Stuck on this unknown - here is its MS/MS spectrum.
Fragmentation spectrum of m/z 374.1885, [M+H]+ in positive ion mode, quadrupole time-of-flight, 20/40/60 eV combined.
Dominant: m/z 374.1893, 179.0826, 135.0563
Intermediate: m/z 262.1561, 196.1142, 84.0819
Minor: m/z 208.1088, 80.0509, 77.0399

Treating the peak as [M+H]+ leaves a neutral of 374.1885 - 1.0073 = 373.1812 Da.
Accurate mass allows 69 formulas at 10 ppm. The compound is C20H24FN3O3 (+2.8 ppm, 10 rings plus double bonds).
Candidate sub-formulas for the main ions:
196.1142 C11H15FNO+, loss of C9H10N2O2
84.0819 C5H10N+, loss of C15H15FN2O3; tetrahydropyridinium (piperidine type)
Suggested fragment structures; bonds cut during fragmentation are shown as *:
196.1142 *N1CCC(Oc2ccccc2F)CC1
84.0819 *C1CCN(*)CC1
Best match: CC1Cc2c(C(=O)N3CCC(Oc4ccccc4F)CC3)n[nH]c2C(C)O1 [C20H24FN3O3]
